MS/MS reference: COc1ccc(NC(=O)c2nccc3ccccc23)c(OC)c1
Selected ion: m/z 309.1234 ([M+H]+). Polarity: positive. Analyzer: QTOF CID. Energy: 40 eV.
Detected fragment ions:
101.039:27 115.055:38 128.050:999[C9H6N+] 138.055:25[C7H8NO2+] 142.066:63 233.073:29[C15H9N2O+] 276.090:91[C17H12N2O2+] 291.113:66[C18H15N2O2+]
CCS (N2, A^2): 171.0
